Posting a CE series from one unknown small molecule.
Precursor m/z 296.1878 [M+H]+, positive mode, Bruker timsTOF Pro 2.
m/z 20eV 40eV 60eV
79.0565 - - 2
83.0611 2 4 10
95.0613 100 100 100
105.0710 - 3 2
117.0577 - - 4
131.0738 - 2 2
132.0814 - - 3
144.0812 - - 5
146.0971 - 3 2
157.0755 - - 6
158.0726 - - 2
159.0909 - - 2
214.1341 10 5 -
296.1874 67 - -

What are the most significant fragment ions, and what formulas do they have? 95.0613 C5H7N2+, 83.0611 C4H7N2+
Neutral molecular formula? C17H21N5
Top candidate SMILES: Cc1ccc(C)c(-n2ncc(NCc3nccn3C)c2C)c1
